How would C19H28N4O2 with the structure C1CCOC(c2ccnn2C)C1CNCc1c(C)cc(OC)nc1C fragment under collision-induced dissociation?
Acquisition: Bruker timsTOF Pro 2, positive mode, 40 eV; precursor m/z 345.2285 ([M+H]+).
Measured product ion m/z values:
BEGIN PEAKS
- (150.092,999) C9H12NO+
- (118.065,53) C8H8N+
- (122.097,52) C8H12N+
- (135.068,42)
- (107.073,39) C7H9N+
- (167.118,32) C9H15N2O+
- (91.054,21) C7H7+
END PEAKS
